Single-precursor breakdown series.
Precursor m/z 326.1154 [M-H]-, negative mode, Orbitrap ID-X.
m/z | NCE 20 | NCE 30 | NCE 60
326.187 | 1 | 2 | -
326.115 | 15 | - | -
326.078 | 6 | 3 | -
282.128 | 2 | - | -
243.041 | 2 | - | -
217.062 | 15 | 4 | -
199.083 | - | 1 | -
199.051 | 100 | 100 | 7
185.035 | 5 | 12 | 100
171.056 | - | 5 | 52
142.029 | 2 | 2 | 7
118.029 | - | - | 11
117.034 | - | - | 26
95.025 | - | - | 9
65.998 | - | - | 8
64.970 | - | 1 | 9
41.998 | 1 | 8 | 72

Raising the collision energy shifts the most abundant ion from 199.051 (C11H7N2O2-) to 185.035 (C10H5N2O2-).
Fragments: 199.051 C11H7N2O2-, 185.035 C10H5N2O2-, 171.056 C10H7N2O-, 41.998 CNO-
Formula: C17H17N3O4
Smiles: O=C(Cn1cnc2c(oc3ccccc32)c1=O)NC1CCOCC1
